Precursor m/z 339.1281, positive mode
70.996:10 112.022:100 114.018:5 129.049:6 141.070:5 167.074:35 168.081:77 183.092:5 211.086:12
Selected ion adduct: [M+H]+
Monoisotopic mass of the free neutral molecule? 338.1201
Molecular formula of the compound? C18H18N4OS
Which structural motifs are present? urea; benzene ring; pyridine; thiazole
2D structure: Cc1nc(CNC(=O)NC(c2ccccc2)c2ccncc2)cs1
MS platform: Bruker timsTOF Pro 2
Which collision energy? 40 eV
CCS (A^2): 184.1
